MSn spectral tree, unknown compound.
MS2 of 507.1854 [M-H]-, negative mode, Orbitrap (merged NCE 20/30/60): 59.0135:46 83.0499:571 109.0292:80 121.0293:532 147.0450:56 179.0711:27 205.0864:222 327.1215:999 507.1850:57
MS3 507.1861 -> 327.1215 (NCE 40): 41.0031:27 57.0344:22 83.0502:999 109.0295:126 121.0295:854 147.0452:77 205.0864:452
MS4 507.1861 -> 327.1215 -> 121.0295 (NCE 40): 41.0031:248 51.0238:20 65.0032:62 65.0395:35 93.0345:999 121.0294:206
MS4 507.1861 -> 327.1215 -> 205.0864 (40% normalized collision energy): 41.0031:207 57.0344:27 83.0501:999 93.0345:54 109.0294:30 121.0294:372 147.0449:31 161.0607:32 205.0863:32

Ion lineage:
C25H31O11- -(C6H12O6)-> C19H19O5- -(C12H14O3)-> C7H5O2-
C25H31O11- -(C6H12O6)-> C19H19O5- -(C7H6O2)-> C12H13O3-
{"formula": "C25H32O11", "np_class": "Shikimates and Phenylpropanoids / Diarylheptanoids", "smiles": "O=C(CCc1ccc(O)c(O)c1)CC(CCc1ccc(O)c(O)c1)OC1OC(CO)C(O)C(O)C1O", "name": "Hirsutanonol5-O-glucoside", "main_genus": "Alnus"}
